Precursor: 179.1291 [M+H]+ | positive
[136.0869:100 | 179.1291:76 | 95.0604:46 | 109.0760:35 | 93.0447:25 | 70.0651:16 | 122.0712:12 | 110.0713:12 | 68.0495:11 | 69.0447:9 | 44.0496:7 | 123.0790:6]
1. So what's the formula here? C9H14N4
2. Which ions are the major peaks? 136.0869 C7H10N3+, 122.0712 C6H8N3+, 110.0713 C5H8N3+, 95.0604 C5H7N2+, 93.0447 C5H5N2+, 70.0651 C4H8N+, 69.0447 C3H5N2+, 68.0495 C4H6N+
3. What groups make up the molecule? secondary amine, piperazine, pyrimidine
4. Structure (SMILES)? Cc1nccc(N2CCNCC2)n1
5. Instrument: Orbitrap ID-X
6. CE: NCE 45
